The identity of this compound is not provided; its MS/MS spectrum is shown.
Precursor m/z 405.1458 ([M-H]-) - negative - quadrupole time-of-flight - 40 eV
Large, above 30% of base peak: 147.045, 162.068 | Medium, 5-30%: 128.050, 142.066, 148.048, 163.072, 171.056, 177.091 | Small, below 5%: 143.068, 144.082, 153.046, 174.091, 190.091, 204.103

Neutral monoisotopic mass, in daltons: 406.1529
Exercise: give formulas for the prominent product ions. 171.056 C10H7N2O-; 162.068 C10H10O2-; 147.045 C9H7O2-; 142.066 C10H8N-; 128.050 C9H6N-
m/z 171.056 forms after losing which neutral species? C13H14O4
Formula: C23H22N2O5
Structural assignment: COc1cc2c(cc1OC)C(CC(=O)O)N(C(=O)c1ccc3ccccc3n1)CC2
